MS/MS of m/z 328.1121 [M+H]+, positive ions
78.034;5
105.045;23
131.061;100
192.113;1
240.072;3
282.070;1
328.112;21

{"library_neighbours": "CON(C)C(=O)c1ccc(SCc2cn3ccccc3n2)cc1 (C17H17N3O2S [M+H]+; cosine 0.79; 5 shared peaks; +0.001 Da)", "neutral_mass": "327.1041", "formula": "C17H17N3O2S", "precursor_ion": "C17H18N3O2S+", "fragments": "240.072 C14H12N2S+, 131.061 C8H7N2+", "smiles": "CCONC(=O)c1ccc(SCc2cn3ccccc3n2)cc1", "instrument": "Bruker timsTOF Pro 2", "collision_energy": "20/40/60 eV combined", "ccs": "174.7"}
